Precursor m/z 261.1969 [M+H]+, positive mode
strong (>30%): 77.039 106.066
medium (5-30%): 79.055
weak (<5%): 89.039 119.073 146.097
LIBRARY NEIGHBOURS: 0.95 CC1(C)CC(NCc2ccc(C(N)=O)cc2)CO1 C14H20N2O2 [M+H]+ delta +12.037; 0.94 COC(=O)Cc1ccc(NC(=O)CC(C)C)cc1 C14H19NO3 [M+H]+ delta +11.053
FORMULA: C16H24N2O
FRAGMENTS: 146.097 C10H12N+; 106.066 C7H8N+; 89.039 C7H5+; 79.055 C6H7+; 77.039 C6H5+
DIAGNOSTIC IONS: 77.039 = phenyl
SMILES: CC(C)NC(=O)Cc1ccc(NCC2CCC2)cc1
INSTRUMENT: Bruker timsTOF Pro 2
COLLISION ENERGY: 60 eV
CCS: 174.0
